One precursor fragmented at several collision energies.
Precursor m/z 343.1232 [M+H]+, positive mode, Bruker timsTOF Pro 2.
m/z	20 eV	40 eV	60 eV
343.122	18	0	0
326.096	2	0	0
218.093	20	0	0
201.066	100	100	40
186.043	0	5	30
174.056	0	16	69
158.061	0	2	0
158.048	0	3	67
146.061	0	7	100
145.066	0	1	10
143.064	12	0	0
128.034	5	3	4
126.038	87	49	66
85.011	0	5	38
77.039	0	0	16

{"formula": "C17H18N4O2S", "smiles": "COc1ccc(-c2n[nH]cc2C(=O)NC(C)c2csc(C)n2)cc1", "name": "3-(4-methoxyphenyl)-N-[1-(2-methyl-1,3-thiazol-4-yl)ethyl]-1H-pyrazole-4-carboxamide"}
